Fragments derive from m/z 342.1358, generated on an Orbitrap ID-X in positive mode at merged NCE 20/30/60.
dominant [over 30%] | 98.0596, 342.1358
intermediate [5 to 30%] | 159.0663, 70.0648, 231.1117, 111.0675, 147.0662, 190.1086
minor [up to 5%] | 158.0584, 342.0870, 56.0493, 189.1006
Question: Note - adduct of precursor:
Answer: [M+H]+
Question: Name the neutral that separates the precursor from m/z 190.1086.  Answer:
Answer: C8H5FO2
Question: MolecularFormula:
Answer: C17H16FN5O2
Question: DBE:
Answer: 12
Question: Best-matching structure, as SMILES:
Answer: C1(N(C)C(=O)COc2ccc(F)cc2)CN(c2nccnc2C#N)C1
